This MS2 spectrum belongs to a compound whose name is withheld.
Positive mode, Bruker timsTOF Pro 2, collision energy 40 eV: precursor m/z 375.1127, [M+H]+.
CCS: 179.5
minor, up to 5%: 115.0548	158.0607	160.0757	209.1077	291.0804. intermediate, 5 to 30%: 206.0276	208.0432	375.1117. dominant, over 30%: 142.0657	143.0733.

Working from [M+H]+: M = 375.1127 - 1.0073 = 374.1054 Da.
10 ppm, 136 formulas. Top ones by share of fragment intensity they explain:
C10H18N10O2S2 -0.4 ppm, 100%
C16H16FN6O2P -0.6 ppm, 100%
C15H12F2N8O2 +0.8 ppm, 100%
C17H18N4O4S +1.5 ppm, 100%
Coverage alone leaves C17H18N4O4S and C10H18N10O2S2 tied. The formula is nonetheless C17H18N4O4S (+1.5 ppm, RDBE 11).
Annotated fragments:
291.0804 C14H15N2O3S+, loss of C3H4N2O
208.0432 C10H10NO2S+, loss of C7H9N3O2
206.0276 C10H8NO2S+, loss of C7H11N3O2
143.0733 C10H9N+, loss of C7H10N3O4S
142.0657 C10H8N+, loss of C7H11N3O4S
Compound: Cc1noc(C2CC(O)CN2S(=O)(=O)c2ccc(C)c3ncccc23)n1; Formula: C17H18N4O4S
